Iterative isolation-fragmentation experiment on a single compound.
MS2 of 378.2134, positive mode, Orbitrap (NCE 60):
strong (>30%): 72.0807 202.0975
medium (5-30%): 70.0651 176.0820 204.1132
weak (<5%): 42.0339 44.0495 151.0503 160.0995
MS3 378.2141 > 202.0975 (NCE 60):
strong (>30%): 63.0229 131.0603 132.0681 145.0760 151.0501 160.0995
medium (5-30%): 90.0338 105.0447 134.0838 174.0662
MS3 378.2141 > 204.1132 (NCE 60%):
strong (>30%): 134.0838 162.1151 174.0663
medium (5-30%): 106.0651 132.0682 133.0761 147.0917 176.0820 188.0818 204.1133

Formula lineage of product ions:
C18H28N5O4+ -(C7H16N2O3)-> C11H12N3O+
C18H28N5O4+ -(C7H14N2O3)-> C11H14N3O+
PRECURSOR_TYPE: [M+H]+. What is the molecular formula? C18H27N5O4. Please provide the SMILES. COC(=O)C1CN(C(=O)NCc2ccnc(N3CCN(C)CC3)c2)CCO1.
